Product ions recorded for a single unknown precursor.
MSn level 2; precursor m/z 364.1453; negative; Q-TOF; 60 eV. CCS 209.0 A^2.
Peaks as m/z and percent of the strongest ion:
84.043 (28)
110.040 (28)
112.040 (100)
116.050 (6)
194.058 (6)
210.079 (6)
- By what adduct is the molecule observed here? [M-H]-
- Which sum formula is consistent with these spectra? C21H20FN3O2
- SMILES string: O=C(C1CC(=O)N(c2ccc(F)cc2)C1)N(C)Cc1cc2ccccc2[nH]1
